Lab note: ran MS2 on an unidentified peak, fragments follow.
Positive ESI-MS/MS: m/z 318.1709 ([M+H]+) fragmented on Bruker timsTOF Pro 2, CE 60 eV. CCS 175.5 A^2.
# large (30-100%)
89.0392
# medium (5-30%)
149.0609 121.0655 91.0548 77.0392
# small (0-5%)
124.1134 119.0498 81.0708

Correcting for [M+H]+, the parent compound comes out at 318.1709 - 1.0073 = 317.1636 Da.
Searched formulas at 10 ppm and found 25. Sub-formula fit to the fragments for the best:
C11H23N7O2S +0.7 ppm, 100%
C18H23NO4 +2.9 ppm, 100%
C16H20FN5O -4.9 ppm, 100%
C12H24N5O3P +6.1 ppm, 100%
C11H20FN7O3 +7.7 ppm, 100%
Parsimony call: C18H23NO4 (+2.9 ppm, RDBE 8) beats C11H23N7O2S, which covers the fragments equally but needs more heteroatom kinds.
Can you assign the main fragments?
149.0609 C9H9O2+, loss of C9H15NO2
121.0655 C8H9O+, loss of C10H15NO3
119.0498 C8H7O+, loss of C10H17NO3
91.0548 C7H7+, loss of C11H17NO4; benzyl/tropylium
89.0392 C7H5+, loss of C11H19NO4
77.0392 C6H5+, loss of C12H19NO4; phenyl
Cleavage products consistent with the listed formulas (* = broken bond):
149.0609 *C(=O)c1cccc(COC)c1
121.0655 *c1cccc(COC)c1
119.0498 *c1cccc(COC)c1
91.0548 *Cc1cccc(*)c1
Record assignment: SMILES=COCc1cccc(C(=O)N2C(C(=O)O)CC3CCCCC32)c1; formula=C18H23NO4
